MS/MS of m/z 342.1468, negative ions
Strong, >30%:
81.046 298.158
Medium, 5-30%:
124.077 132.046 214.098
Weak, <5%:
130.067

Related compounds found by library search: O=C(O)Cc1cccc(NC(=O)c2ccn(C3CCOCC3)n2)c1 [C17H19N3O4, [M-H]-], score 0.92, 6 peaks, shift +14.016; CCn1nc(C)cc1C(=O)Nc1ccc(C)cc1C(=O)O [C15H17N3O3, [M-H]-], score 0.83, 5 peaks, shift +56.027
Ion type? [M-H]-
Formula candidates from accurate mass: C11H21N9O2S (+0.5 ppm), C18H21N3O4 (+2.5 ppm), C13H27FNO6P (-5.6 ppm); 50 CHNOPSFCl formulas within 10 ppm
Composition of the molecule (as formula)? C18H21N3O4
Key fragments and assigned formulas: 298.158 C17H20N3O2-, 214.098 C12H12N3O-, 132.046 C8H6NO-, 124.077 C7H10NO-, 81.046 C4H5N2-
SMILES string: C1COCCC1n1nc(C)cc1C(=O)Nc1cccc(CC(=O)O)c1
MS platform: Bruker timsTOF Pro 2
CE: 40 eV
CCS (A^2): 189.2
